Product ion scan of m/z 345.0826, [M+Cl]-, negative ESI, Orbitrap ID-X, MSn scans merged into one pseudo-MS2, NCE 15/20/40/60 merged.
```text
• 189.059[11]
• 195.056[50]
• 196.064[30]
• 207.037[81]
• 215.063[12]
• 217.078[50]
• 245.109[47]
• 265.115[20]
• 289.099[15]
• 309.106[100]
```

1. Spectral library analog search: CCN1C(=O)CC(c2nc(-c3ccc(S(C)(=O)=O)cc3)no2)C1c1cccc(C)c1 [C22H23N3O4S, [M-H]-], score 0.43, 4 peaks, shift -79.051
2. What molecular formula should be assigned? C15H16F2N2O3
3. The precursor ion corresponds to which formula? C15H16ClF2N2O3-
4. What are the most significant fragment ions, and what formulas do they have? 309.106 C15H15F2N2O3-; 217.078 C12H10FN2O-; 207.037 C10H5F2N2O-
5. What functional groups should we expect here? carboxylic acid, aniline nitrogen, benzene ring, pyridine, aryl fluoride
6. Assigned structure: n1(CC)cc(C(=O)O)c(=O)c2cc(F)c(NCCC)c(F)c21
